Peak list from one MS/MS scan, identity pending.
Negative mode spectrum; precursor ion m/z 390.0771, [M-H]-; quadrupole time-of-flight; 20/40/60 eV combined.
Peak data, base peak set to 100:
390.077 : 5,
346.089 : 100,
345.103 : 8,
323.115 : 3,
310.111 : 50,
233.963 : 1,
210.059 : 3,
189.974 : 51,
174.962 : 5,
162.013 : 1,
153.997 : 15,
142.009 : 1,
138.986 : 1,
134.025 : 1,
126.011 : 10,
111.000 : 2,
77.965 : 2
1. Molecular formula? C16H22ClNO6S
2. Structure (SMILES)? CC(C)(CNS(=O)(=O)c1ccc(C(=O)O)c(Cl)c1)C1(O)CCOCC1
